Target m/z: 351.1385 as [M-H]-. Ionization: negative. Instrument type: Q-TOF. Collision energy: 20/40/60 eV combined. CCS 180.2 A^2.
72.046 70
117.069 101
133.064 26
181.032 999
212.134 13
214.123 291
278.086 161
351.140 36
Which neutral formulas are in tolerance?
C11H23F3N2O7 (+0.1 ppm), C17H24N2O4S (+0.3 ppm), C17H30ClFS2 (-1.1 ppm), C9H23ClF2N6O4 (+5.8 ppm), C15H23F3N2O2S (+7.2 ppm); 69 CHNOPSFCl formulas within 10 ppm
Elemental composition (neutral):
C17H24N2O4S
Main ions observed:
278.086 C14H16NO3S-, 181.032 C9H9O2S-, 117.069 C9H9-
In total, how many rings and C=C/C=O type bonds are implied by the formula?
7
SMILES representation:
CNC(=O)CC1(O)CCCN(S(=O)(=O)c2ccc(C3CC3)cc2)C1
